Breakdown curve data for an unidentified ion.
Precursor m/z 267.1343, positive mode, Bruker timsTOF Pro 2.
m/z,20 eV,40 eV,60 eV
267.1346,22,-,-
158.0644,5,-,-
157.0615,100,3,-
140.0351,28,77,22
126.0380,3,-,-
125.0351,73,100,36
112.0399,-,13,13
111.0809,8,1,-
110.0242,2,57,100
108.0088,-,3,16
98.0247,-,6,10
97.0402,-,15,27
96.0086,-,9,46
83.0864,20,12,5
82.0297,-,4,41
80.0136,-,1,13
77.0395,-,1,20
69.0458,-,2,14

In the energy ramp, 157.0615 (C6H9N2O3+) starts as the base peak and 110.0242 (C5H4NO2+) ends as it.
In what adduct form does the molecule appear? [M+H]+
Top-ranked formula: C13H18N2O4
Output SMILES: COC(=O)c1ncoc1CNC(=O)CCCC1CC1
Library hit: methyl 5-[(4-cyclopropylbutanamido)methyl]-1,3-oxazole-4-carboxylate
